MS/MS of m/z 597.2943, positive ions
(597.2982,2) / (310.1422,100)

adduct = [2M+Na]+
formula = C17H21NO3
precursor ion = C34H42N2NaO6+
instrument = Bruker timsTOF Pro 2
collision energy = stepped 20/40/60 eV
ccs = 257.1
